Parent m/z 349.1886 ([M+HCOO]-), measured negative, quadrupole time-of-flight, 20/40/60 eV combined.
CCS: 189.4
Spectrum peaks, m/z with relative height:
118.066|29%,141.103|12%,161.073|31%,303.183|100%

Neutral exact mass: 304.1899. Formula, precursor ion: C17H25N4O4-. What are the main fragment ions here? 303.183 C16H23N4O2-; 161.073 C9H9N2O-; 141.103 C7H13N2O-; 118.066 C8H8N-. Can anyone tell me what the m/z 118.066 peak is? C8H8N-. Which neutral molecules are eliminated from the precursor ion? CH2O2 (formic acid from the adduct) to 303.183. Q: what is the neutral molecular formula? C16H24N4O2. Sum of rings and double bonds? 7. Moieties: urea, benzene ring. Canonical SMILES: CC(NC(=O)NC1CCCCC1)c1ccc(NC(N)=O)cc1.
